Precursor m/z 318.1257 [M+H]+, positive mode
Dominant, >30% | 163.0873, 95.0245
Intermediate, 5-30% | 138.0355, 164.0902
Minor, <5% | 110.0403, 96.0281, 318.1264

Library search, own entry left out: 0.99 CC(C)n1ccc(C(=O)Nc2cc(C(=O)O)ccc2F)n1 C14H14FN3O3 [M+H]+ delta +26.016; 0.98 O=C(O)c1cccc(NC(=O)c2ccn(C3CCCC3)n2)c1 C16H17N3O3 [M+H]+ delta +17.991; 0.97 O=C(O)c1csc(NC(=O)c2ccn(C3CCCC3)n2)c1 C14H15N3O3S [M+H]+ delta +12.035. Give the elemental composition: C16H16FN3O3. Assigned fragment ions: 138.0355 C7H5FNO+; 95.0245 C4H3N2O+. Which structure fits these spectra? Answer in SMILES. O=C(O)c1ccc(F)c(NC(=O)c2ccn(C3CCCC3)n2)c1. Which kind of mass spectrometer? Bruker timsTOF Pro 2. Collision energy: stepped 20/40/60 eV. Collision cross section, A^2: 178.0.
